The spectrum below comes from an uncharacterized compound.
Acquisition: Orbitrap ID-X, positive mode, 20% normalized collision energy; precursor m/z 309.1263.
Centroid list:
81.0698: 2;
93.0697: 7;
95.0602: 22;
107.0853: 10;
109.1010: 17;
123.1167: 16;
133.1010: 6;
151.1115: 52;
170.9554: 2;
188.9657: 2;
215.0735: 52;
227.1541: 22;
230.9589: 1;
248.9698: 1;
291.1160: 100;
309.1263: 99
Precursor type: [M+H]+. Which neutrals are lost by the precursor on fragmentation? H2O (water) to 291.1160. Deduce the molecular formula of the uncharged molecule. C15H20N2O3S. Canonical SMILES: CC1(C)C2CCC1(CS(=O)(=O)Nc1ccccn1)C(=O)C2.
